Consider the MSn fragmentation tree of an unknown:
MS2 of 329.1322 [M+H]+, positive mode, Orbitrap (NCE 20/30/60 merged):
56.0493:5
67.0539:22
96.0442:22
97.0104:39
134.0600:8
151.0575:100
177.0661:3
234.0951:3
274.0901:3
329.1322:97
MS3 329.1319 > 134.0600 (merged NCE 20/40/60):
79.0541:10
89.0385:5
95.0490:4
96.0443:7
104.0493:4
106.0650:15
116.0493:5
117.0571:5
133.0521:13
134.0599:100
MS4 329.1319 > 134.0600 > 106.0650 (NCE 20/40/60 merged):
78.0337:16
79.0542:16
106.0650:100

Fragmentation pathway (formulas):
C18H21N2O2S+ -(C10H13NOS)-> C8H8NO+ -(CO)-> C7H8N+
{"formula": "C18H20N2O2S", "smiles": "c1ccc(OC2CN(C(=O)C3(c4cccs4)CCCC3)C2)cn1"}
